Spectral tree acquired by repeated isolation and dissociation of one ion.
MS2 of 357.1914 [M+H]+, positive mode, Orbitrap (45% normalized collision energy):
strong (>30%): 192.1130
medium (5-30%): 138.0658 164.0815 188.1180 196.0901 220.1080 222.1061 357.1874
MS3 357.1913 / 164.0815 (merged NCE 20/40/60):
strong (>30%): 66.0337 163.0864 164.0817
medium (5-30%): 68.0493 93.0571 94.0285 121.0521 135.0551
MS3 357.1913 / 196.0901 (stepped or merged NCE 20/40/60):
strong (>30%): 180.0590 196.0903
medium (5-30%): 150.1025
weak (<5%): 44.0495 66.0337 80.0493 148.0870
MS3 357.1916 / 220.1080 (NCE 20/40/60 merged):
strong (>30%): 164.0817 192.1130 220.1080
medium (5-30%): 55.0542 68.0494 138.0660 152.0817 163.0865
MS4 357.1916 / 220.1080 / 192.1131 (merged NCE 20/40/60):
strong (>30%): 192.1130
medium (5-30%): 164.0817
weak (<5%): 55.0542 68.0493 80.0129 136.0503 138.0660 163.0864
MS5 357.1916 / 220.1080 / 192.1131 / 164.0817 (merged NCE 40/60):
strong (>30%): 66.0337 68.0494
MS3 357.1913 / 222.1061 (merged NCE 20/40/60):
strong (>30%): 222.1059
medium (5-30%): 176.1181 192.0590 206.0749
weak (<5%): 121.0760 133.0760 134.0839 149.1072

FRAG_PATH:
C19H25N4O3+, minus C11H15NO2 gives C8H10N3O+
C19H25N4O3+, minus C8H11NO gives C11H14N3O2+, minus CO gives C10H14N3O+, minus C2H4 gives C8H10N3O+
1. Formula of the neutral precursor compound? C19H24N4O3
2. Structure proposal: COc1ccc(C)cc1NC(=O)C1CCCN(c2ccc(=O)n(C)n2)C1
